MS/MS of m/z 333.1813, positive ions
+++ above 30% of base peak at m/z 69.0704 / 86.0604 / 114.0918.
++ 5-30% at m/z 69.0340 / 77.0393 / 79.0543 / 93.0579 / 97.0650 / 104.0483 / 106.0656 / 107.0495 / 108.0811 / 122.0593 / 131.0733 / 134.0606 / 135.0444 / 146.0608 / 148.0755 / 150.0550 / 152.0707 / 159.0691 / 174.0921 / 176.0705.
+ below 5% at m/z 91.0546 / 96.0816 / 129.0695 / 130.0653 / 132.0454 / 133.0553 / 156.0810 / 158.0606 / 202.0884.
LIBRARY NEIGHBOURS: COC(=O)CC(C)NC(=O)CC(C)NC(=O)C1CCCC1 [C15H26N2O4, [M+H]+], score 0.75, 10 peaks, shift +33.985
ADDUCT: [M+H]+
FORMULA: C18H24N2O4
FRAGMENTS: 176.0705 C10H10NO2+; 148.0755 C9H10NO+; 135.0444 C8H7O2+; 114.0918 C6H12NO+; 107.0495 C7H7O+; 86.0604 C4H8NO+; 77.0393 C6H5+; 69.0704 C5H9+
GROUPS: carboxylic acid; amide; benzene ring
SMILES: Cc1ccc(C(=O)O)cc1NC(=O)CC(C)NC(=O)C1CCCC1
NAME: 3-[3-(cyclopentylformamido)butanamido]-4-methylbenzoic acid
INSTRUMENT: Bruker timsTOF Pro 2
COLLISION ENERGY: 60 eV
CCS: 186.2
